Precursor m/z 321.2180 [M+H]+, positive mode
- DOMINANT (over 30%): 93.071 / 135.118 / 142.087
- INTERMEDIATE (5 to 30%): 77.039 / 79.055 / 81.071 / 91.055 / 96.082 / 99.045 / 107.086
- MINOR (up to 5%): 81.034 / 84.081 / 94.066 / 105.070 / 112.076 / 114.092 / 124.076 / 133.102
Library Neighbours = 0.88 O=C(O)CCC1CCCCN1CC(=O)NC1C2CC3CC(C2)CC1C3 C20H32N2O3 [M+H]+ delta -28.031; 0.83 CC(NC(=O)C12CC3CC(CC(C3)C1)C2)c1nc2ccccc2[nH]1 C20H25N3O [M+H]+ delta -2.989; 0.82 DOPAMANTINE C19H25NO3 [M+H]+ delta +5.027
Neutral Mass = 320.2100
Candidate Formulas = C11H28N8OS (+0.1 ppm), C15H29FN2O4 (-1.3 ppm), C18H28N2O3 (+2.3 ppm), C18H31ClF2 (+7.8 ppm), C13H26F2N6O (-9.0 ppm); 15 CHNOPSFCl formulas within 10 ppm
Formula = C18H28N2O3
Rdbe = 6
Smiles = O=C(CN1CCC(C(=O)O)CC1)NC1C2CC3CC(C2)CC1C3
Instrument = Bruker timsTOF Pro 2
Collision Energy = 60 eV
Ccs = 187.2
